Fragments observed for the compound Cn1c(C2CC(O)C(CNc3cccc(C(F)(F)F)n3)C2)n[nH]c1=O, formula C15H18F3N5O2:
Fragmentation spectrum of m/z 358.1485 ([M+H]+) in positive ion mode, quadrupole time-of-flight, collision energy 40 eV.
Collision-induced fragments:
tall (over 30%):
175.048 [C7H6F3N2+],178.098 [C9H12N3O+]
medium (5 to 30%):
77.039 [C6H5+],100.051 [C3H6N3O+],112.051 [C4H6N3O+],121.077,150.067 [C7H8N3O+],155.042 [C7H5F2N2+],163.074,166.097 [C8H12N3O+]
short (up to 5%):
79.055 [C6H7+],94.066,108.082,163.048 [C6H6F3N2+],215.080 [C10H10F3N2+]
Collision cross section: 183.9
